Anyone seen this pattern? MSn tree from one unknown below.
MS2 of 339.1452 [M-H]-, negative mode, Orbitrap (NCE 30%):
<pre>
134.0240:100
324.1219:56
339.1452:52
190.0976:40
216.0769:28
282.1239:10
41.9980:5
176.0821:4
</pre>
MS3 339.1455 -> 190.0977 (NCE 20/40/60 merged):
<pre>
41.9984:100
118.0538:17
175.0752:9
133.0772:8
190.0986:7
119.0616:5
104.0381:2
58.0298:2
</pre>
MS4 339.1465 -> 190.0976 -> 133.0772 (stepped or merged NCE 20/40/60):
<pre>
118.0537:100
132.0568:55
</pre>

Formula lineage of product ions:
C18H19N4O3- -(C8H7NO2)-> C10H12N3O- -(C2H3NO)-> C8H9N2-
formula	C18H20N4O3
smiles	c1cc(OC)ccc1NC(=O)Cn1c(C)cc(-c2nnc(C)o2)c1C
